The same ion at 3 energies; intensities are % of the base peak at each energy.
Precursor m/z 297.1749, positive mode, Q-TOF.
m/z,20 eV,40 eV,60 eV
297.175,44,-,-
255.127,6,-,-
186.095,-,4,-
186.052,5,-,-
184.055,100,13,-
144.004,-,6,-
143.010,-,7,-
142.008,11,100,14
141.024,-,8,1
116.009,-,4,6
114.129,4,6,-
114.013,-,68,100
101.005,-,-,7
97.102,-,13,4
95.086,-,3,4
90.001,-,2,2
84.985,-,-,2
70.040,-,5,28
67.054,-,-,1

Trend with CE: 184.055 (C7H10N3OS+) dominant early, 114.013 (C3H4N3S+) dominant late.
1. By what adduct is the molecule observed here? [M+H]+
2. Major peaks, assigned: 184.055 C7H10N3OS+, 142.008 C4H4N3OS+, 114.013 C3H4N3S+, 97.102 C7H13+, 70.040 C2H4N3+
3. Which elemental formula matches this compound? C14H24N4OS
4. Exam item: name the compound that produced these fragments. N-(cyclohexylmethyl)-2-{[4-(propan-2-yl)-4H-1,2,4-triazol-3-yl]sulfanyl}acetamide
5. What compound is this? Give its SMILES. C1CCCCC1CNC(=O)CSc1nncn1C(C)C
